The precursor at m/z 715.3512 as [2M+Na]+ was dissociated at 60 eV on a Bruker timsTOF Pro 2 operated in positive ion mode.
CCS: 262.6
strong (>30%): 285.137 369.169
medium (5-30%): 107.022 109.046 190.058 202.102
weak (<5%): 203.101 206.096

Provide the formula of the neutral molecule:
C18H23FN4O2
SMILES:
CCC(NC(=O)N(Cc1ccccc1F)C1CCC1)c1noc(C)n1
